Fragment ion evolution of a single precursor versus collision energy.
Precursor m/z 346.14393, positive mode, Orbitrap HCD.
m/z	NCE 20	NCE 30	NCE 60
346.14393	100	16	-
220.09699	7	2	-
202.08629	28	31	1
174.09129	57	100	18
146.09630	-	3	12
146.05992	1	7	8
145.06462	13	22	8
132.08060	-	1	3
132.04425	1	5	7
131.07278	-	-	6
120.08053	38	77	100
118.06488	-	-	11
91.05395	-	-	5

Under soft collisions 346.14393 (C22H20NO3+) leads; under hard collisions 120.08053 (C8H10N+) leads.
ADDUCT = [M+H]+
FRAGMENTS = 202.08629 C12H12NO2+; 174.09129 C11H12NO+; 146.09630 C10H12N+; 145.06462 C10H9O+; 120.08053 C8H10N+; 118.06488 C8H8N+
FORMULA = C22H19NO3
SMILES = c1(N2CC(C(=O)Oc3cccc4ccccc34)CC2=O)ccc(C)cc1
